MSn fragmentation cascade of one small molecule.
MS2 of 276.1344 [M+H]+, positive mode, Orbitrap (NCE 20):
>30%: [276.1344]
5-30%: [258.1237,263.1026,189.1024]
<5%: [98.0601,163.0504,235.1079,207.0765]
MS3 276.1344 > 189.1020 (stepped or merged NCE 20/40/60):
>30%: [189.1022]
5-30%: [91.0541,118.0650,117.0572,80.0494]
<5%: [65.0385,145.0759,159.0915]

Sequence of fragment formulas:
C14H18N3O3+ -(C3H5NO2)-> C11H13N2O+
What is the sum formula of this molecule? C14H17N3O3. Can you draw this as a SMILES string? CNC(=O)c1ccc(C(=O)N2CCOCC23CC3)cn1.
